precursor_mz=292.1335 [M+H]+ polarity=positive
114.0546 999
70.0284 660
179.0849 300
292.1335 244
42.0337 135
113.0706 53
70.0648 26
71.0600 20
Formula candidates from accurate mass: C11H19ClFN5O (0.0 ppm), C12H17N7S (-1.3 ppm), C16H18FNO3 (-2.9 ppm), C11H21N3O4S (+3.3 ppm), C8H20ClF2N5O2 (-3.9 ppm); 13 CHNOPSFCl formulas within 5 ppm. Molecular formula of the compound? C11H21N3O4S. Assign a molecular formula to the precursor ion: C11H22N3O4S+. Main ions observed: 179.0849 C6H15N2O2S+; 114.0546 C5H8NO2+; 113.0706 C5H9N2O+; 70.0284 C3H4NO+; 42.0337 C2H4N+. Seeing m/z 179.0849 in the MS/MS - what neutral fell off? C5H7NO2. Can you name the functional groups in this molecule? sulfonamide; urea; piperazine; morpholine. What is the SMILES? S(=O)(=O)(CC)N1CCN(C(=O)N2CCOCC2)CC1. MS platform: Orbitrap ID-X. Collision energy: stepped or merged NCE 20/30/60.
